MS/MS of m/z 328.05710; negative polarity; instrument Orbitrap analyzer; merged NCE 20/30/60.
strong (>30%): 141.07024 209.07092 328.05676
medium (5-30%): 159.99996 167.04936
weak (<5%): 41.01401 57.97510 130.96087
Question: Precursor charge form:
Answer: [M-H]-
Question: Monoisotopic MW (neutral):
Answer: 329.0657
Question: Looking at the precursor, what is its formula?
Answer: C16H14N3OS2-
Question: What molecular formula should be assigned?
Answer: C16H15N3OS2
Question: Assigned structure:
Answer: CCSc1nnc(NC(=O)Cc2cccc3ccccc23)s1
